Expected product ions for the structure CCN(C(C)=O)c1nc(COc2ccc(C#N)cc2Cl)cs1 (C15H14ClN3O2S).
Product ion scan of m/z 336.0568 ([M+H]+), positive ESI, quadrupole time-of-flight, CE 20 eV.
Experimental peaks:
183.059 / 100; 141.048 / 40; 336.057 / 26; 128.017 / 13; 294.046 / 11; 185.061 / 9
Ion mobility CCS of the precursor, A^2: 177.5
